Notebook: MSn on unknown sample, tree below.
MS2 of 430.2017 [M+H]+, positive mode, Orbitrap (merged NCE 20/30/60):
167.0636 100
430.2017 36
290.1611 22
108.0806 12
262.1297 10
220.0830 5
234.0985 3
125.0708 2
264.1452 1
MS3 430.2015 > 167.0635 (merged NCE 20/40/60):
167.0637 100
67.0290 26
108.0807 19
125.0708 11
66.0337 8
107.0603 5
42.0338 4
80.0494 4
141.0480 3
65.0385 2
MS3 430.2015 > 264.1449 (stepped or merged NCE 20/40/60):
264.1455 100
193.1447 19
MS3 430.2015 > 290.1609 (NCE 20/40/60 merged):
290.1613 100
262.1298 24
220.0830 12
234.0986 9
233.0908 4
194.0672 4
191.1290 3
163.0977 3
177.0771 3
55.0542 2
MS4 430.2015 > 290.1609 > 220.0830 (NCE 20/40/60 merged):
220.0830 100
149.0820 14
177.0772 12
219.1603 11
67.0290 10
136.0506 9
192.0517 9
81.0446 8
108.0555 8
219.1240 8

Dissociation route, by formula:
C20H28N7O2S+ -(C12H17N5O2)-> C8H11N2S+
C20H28N7O2S+ -(C8H10N2S)-> C12H18N5O2+
C20H28N7O2S+ -(C6H8N2S)-> C14H20N5O2+ -(C5H10)-> C9H10N5O2+
formula: C20H27N7O2S
smiles: Cc1cc(C)nc(SCCn2c(N3CCC(C)CC3)nc3c2c(=O)[nH]c(=O)n3C)n1
